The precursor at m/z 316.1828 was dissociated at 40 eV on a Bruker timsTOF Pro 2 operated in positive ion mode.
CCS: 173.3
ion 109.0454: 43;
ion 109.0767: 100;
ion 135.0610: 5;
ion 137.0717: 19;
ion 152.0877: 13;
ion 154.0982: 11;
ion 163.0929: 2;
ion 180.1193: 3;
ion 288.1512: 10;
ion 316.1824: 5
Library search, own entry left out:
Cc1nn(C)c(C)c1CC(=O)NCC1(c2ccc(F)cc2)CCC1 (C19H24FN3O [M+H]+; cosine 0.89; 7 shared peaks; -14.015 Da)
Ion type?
[M+H]+
Which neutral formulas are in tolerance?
C15H23F2N3O2 (-1.0 ppm), C18H22FN3O (+2.6 ppm), C12H24F3N3O3 (-4.6 ppm), C13H22F5N3 (+6.8 ppm), C13H25N5O2S (+8.3 ppm); 22 CHNOPSFCl formulas within 10 ppm
What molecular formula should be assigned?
C18H22FN3O
What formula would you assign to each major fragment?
288.1512 C16H19FN3O+, 154.0982 C7H12N3O+, 152.0877 C9H11FN+, 137.0717 C7H9N2O+, 109.0454 C7H6F+
Diagnostic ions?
109.0454 = fluorobenzyl
Structural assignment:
Cc1n[nH]c(C)c1CC(=O)NC1(Cc2cccc(F)c2)CCC1
